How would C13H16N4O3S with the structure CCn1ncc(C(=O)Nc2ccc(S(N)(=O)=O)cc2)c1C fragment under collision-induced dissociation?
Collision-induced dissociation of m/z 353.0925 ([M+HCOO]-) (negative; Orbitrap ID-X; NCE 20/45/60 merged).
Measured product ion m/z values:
(77.9649 22%) <NO2S->|(78.9727 20%) <HNO2S->|(81.0455 2%) <C4H5N2->|(92.0498 2%) <C6H6N->|(109.0765 6%) <C6H9N2->|(133.0403 3%) <C7H5N2O->|(171.0224 59%) <C6H7N2O2S->|(176.0435 2%)|(197.0017 13%) <C7H5N2O3S->|(275.0757 4%)|(307.0868 100%) <C13H15N4O3S->
